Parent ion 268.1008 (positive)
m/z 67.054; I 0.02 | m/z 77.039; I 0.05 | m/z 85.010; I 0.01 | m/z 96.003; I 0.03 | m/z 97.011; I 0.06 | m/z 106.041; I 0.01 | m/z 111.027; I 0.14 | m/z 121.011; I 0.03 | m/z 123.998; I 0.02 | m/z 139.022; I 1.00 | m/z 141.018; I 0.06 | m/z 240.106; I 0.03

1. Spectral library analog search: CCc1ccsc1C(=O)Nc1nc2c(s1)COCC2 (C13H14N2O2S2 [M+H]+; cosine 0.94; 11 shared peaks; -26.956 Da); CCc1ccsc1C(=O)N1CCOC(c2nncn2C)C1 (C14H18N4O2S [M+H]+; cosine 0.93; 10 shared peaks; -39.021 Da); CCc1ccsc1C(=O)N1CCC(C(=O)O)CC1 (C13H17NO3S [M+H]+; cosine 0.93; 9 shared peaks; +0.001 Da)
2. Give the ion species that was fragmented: [M+H-NH3]+
3. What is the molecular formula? C13H20N2O3S
4. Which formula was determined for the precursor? C13H18NO3S+
5. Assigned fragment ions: 240.106 C12H18NO2S+; 139.022 C7H7OS+; 111.027 C6H7S+; 97.011 C5H5S+
6. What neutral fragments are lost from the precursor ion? CO (carbon monoxide) to 240.106
7. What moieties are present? amide; methoxy; thiophene
8. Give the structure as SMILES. CCc1ccsc1C(=O)N(CCOC)C(C)C(N)=O
9. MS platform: Bruker timsTOF Pro 2
10. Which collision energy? stepped 20/40/60 eV
11. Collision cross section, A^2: 155.0
